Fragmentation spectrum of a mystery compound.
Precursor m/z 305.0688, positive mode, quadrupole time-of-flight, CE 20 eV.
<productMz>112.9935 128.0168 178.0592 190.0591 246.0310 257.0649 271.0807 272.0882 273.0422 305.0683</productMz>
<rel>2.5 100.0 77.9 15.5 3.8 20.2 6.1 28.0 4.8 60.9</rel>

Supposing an [M+H]+ ion, M works out to 305.0688 - 1.0073 = 304.0615 Da.
66 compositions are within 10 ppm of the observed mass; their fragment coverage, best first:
C11H11F3N4OS +3.1 ppm, 100%
C9H8N10OS +3.9 ppm, 100%
C13H15ClF2N2S +0.9 ppm, 78%
C8H12F4N4O2S -0.6 ppm, 76%
NOTE: C11H11F3N4OS and C9H8N10OS tie on coverage -> reporting C11H11F3N4OS (+3.1 ppm, RDBE 7)
Going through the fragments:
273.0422 C10H8F3N4S+, loss of methanol (CH4O)
190.0591 C7H7F3N3+, loss of C4H5NOS
178.0592 C6H7F3N3+, loss of C5H5NOS
128.0168 C5H6NOS+, loss of C6H6F3N3
Structure: COc1cc(CN(C)c2nccc(C(F)(F)F)n2)sn1 (C11H11F3N4OS).
